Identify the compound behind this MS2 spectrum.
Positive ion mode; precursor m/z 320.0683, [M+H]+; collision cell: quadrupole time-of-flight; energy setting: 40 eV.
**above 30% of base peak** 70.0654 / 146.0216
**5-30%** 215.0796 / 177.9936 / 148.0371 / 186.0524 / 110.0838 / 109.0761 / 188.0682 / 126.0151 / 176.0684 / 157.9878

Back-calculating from [M+H]+, 320.0683 - 1.0073 yields a neutral mass of 319.0610 Da.
Elemental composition C12H12F3N3O2S (+2.5 ppm, RDBE 7), picked from 72 formulas within 10 ppm.
Main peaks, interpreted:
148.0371 C6H5F3N+, loss of C6H8N2O2S
146.0216 C6H3F3N+, loss of C6H10N2O2S
126.0151 C6H2F2N+, loss of C6H11FN2O2S
110.0838 C6H10N2+, loss of C6H3F3NO2S
109.0761 C6H9N2+, loss of C6H4F3NO2S
70.0654 C4H8N+, loss of C8H5F3N2O2S
Annotation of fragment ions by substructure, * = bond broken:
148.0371 *c1ccc(C(F)(F)F)cn1
146.0216 *c1ccc(C(F)(F)F)cn1
110.0838 *N(CCC#N)C1CC1
109.0761 *N(CCC#N)C1CC1
Hit: N-(2-cyanoethyl)-N-cyclopropyl-5-(trifluoromethyl)pyridine-2-sulfonamide, C12H12F3N3O2S, n1cc(C(F)(F)F)ccc1S(=O)(=O)N(CCC#N)C1CC1
